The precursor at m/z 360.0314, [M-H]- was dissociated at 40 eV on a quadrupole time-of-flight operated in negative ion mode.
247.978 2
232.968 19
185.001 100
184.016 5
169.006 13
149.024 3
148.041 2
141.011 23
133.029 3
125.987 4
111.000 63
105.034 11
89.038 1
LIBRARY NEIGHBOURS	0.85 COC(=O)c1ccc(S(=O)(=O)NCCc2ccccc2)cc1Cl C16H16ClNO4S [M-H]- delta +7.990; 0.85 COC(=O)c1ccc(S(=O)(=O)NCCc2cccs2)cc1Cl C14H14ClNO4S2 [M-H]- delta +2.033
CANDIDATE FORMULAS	C14H16ClNO6S (0.0 ppm), C11H18F2NO4PS2 (+1.1 ppm), C8H16F4NO6PS (+4.1 ppm), C9H17F5NO2PS2 (+7.8 ppm), C10H11F4N3O5S (+8.6 ppm); 143 CHNOPSFCl formulas within 10 ppm
FORMULA	C14H16ClNO6S
FRAGMENTS	232.968 C8H6ClO4S-; 169.006 C8H6ClO2-; 141.011 C7H6ClO-; 111.000 C6H4Cl-; 105.034 C7H5O-
SMILES	COC(=O)c1ccc(S(=O)(=O)N2CCCC2(C)C(=O)O)cc1Cl
